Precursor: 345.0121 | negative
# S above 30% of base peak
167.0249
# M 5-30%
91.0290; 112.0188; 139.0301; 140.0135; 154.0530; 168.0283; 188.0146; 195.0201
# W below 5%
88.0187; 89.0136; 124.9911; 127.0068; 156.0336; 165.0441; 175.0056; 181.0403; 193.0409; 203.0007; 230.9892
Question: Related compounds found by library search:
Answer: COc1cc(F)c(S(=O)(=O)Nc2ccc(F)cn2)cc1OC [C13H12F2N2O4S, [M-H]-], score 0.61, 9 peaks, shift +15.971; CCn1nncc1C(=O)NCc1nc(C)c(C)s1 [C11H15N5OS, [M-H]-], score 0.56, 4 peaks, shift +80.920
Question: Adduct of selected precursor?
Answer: [M-H]-
Question: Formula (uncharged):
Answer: C13H12ClFN2O4S
Question: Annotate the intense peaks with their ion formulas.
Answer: 91.0290 C5H3N2-
Question: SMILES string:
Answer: COc1cc(F)c(S(=O)(=O)Nc2ncccc2Cl)cc1OC
Question: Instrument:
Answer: Bruker timsTOF Pro 2
Question: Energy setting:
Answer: 60 eV
Question: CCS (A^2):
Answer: 271.8
